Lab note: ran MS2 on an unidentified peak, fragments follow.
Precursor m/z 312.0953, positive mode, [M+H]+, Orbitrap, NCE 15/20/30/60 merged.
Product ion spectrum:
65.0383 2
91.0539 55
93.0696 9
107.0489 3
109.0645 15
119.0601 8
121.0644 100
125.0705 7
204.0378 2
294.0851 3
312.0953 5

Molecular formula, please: C14H12F3N3O2. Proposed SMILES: COc1ccccc1CNC(=O)c1nccc(C(F)(F)F)n1. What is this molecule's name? N-[(2-methoxyphenyl)methyl]-4-(trifluoromethyl)pyrimidine-2-carboxamide.
